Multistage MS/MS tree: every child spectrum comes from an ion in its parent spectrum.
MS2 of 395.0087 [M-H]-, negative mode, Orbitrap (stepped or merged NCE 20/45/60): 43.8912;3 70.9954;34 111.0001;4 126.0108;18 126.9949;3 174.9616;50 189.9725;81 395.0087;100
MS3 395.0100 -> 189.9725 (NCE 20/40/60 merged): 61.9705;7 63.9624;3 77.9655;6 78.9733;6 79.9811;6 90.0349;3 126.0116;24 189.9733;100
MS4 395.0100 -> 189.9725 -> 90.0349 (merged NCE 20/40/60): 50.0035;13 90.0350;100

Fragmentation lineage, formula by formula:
C17H13ClFN2O2S2- -(C11H8FNS)-> C6H5ClNO2S-
Best-fit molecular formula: C17H14ClFN2O2S2. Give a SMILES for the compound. c1ccc(Cl)cc1S(=O)(=O)NCCc1csc(-c2ccc(F)cc2)n1.
